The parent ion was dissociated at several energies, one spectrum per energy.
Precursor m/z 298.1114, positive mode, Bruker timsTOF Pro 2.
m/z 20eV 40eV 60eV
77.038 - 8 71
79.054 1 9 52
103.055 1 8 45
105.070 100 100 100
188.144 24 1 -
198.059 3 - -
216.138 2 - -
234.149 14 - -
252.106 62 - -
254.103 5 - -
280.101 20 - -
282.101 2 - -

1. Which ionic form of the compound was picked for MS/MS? [M+H]+
2. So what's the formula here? C14H19NO4S
3. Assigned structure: c1ccccc1CCS(=O)(=O)N1CCCC(C(=O)O)C1
